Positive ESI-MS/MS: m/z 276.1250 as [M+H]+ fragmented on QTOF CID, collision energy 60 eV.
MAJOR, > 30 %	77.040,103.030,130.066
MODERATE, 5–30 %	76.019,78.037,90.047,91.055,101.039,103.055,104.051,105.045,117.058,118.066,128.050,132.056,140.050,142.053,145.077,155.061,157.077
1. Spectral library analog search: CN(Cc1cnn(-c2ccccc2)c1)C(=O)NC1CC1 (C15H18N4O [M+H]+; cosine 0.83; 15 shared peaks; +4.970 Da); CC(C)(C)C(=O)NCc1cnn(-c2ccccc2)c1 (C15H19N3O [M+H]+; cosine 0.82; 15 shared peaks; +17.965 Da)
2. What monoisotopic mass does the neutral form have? 275.1171
3. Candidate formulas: C16H13N5 (+2.3 ppm), C8H14F5N5 (+2.9 ppm), C12H18FNO5 (+3.0 ppm), C10H20F3NO2S (+3.8 ppm), C15H17NO4 (+7.1 ppm); 17 CHNOPSFCl formulas within 10 ppm
4. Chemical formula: C16H13N5
5. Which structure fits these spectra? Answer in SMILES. N#Cc1cccnc1NCc1cnn(-c2ccccc2)c1
